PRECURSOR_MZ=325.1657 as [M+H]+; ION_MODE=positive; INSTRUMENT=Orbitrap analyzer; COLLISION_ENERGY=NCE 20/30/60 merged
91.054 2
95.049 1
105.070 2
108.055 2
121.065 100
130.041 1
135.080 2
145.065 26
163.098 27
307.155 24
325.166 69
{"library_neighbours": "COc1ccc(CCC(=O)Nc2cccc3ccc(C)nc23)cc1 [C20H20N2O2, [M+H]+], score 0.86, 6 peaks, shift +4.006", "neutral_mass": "324.1586", "formula": "C18H20N4O2", "fragments": "307.155 C18H19N4O+, 163.098 C8H11N4+, 145.065 C10H9O+, 121.065 C8H9O+", "smiles": "CCc1nc2c(NC(=O)CCc3ccc(OC)cc3)cccn2n1", "name": "N-{2-ETHYL-[1,2,4]TRIAZOLO[1,5-A]PYRIDIN-8-YL}-3-(4-METHOXYPHENYL)PROPANAMIDE"}
